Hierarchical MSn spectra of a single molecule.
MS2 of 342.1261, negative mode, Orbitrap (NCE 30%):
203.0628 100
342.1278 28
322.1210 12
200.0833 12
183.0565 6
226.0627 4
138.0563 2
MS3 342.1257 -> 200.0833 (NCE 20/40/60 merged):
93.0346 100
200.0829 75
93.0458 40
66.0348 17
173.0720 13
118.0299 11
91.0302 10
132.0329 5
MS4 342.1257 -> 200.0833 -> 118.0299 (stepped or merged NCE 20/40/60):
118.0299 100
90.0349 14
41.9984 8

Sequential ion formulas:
C18H17FN3O3- -(C7H7FO2)-> C11H10N3O- -(C4H6N2)-> C7H4NO-
- Which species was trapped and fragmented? [M-H]-
- What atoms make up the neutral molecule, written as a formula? C18H18FN3O3
- Which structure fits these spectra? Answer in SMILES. O=C(CC1CCCC(=O)N1)Nc1ccc(Oc2ccccc2F)nc1
